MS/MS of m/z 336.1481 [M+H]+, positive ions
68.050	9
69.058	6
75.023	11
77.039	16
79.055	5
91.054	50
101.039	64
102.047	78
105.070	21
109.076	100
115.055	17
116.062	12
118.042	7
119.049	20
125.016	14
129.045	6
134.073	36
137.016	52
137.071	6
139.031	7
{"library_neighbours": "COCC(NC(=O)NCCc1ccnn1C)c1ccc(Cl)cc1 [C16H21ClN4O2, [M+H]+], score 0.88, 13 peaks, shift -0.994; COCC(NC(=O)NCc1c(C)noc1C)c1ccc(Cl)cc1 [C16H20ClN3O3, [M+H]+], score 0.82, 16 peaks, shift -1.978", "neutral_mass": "335.1401", "formula": "C17H22ClN3O2", "fragments": "137.016 C8H6Cl+, 109.076 C6H9N2+, 102.047 C8H6+, 101.039 C8H5+, 91.054 C7H7+", "smiles": "c1(Cl)ccc(C(COC)N(C)C(=O)Cc2c(C)n[nH]c2C)cc1", "instrument": "Bruker timsTOF Pro 2", "collision_energy": "60 eV", "ccs": "187.7"}
